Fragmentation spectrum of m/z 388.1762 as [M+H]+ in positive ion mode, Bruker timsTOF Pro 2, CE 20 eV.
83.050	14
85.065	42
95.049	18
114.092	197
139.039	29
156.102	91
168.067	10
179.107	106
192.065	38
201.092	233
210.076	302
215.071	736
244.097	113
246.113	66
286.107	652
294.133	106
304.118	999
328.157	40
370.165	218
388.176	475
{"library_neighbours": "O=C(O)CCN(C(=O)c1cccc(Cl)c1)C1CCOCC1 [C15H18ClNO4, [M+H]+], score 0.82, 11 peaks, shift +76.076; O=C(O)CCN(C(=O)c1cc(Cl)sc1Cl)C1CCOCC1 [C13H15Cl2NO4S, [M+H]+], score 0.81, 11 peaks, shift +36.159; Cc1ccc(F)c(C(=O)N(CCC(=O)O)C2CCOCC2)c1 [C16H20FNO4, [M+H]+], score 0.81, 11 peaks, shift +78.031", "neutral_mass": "387.1682", "formula": "C21H25NO6", "fragments": "370.165 C21H24NO5+; 304.118 C16H18NO5+; 286.107 C16H16NO4+; 215.071 C13H11O3+; 210.076 C10H12NO4+", "groups": "carboxylic acid; amide; benzene ring; furan", "smiles": "Cc1oc(C(=O)N(CCC(=O)O)C2CCOCC2)cc1COc1ccccc1"}
